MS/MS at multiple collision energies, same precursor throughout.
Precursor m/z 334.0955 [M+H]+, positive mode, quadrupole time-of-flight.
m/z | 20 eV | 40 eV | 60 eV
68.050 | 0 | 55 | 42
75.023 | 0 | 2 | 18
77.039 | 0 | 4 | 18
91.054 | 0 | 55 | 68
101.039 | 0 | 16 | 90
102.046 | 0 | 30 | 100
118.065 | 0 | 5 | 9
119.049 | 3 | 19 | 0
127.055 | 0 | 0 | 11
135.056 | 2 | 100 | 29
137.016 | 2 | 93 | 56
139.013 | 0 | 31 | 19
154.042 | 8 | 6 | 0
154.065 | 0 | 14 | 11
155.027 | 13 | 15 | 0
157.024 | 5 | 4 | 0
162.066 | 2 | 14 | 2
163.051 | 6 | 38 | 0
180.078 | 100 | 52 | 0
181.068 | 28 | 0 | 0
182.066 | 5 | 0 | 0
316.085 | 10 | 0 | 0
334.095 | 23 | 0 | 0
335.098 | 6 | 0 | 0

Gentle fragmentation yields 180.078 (C8H10N3O2+) as the main ion, while stronger fragmentation makes 102.046 (C8H6+) the main ion.
Give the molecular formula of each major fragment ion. 316.085 C16H15ClN3O2+, 180.078 C8H10N3O2+, 163.051 C8H7N2O2+, 162.066 C8H8N3O+, 155.027 C8H8ClO+, 137.016 C8H6Cl+, 135.056 C7H7N2O+, 119.049 C8H7O+
Molecular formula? C16H16ClN3O3
Please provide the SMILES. O=C(NC(CO)c1cccc(Cl)c1)c1cc(=O)[nH]c(C2CC2)n1
